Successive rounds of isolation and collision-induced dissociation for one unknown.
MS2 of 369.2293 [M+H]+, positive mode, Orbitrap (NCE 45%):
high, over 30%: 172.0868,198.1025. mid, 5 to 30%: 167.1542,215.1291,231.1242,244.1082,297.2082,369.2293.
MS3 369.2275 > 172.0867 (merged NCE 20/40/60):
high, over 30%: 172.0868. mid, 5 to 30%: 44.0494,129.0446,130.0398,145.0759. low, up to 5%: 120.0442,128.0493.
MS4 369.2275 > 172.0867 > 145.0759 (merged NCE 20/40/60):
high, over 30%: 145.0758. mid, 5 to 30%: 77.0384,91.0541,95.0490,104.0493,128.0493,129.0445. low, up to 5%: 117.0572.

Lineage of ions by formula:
C21H29N4O2+ -(C11H19NO2)-> C10H10N3+ -(CHN)-> C9H9N2+
{"formula": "C21H28N4O2", "smiles": "CCOC(=O)c1nc(N2CCN(C3CCCCC3)CC2)c2ccccc2n1"}
